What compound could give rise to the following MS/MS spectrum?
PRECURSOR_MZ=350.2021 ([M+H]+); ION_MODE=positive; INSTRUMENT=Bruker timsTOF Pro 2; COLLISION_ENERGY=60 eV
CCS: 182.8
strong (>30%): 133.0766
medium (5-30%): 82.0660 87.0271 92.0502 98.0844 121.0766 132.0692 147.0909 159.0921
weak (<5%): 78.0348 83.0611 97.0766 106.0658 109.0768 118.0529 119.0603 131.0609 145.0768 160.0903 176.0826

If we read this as [M+H]+, the neutral should be 350.2021 - 1.0073 = 349.1948 Da.
Tolerance 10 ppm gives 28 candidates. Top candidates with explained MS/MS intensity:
C17H27N5OS +3.4 ppm, 100%
C19H28ClN3O +7.8 ppm, 94%
C18H28N3O2P +8.3 ppm, 94%
C17H24FN5O2 +9.8 ppm, 94%
Flag: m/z 87.0271 has no C19H28ClN3O-derived formula; C17H27N5OS gives C4H7S+.
C17H27N5OS explains the most fragment signal, so it is taken as the formula (+3.4 ppm, 7 rings plus double bonds).
Peak-by-peak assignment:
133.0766 C8H9N2+, loss of C9H19N3OS
121.0766 C7H9N2+, loss of C10H19N3OS
92.0502 C6H6N+, loss of C11H22N4OS
87.0271 C4H7S+, loss of C13H21N5O
82.0660 C5H8N+, loss of C12H20N4OS
Substructures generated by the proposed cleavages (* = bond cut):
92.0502 *Cc1cccnc1*
87.0271 *C1CCSC1
82.0660 *CCN(C)CC*
The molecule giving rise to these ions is CN1CCN(c2ncccc2CNC(=O)N(C)C2CCSC2)CC1 (C17H27N5OS).
